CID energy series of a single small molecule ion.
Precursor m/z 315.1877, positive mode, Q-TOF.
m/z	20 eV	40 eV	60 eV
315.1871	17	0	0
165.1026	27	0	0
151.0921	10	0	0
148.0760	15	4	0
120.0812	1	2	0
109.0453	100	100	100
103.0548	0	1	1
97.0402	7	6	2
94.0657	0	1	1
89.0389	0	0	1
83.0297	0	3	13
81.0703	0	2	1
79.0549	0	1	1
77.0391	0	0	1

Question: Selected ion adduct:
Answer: [M+H]+
Question: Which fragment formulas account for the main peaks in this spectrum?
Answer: 165.1026 C9H13N2O+, 151.0921 C10H12F+, 148.0760 C9H10NO+, 109.0453 C7H6F+
Question: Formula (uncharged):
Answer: C19H23FN2O
Question: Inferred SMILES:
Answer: CCC(Cc1ccc(F)cc1)NC(=O)C1(C#N)CC12CCCC2
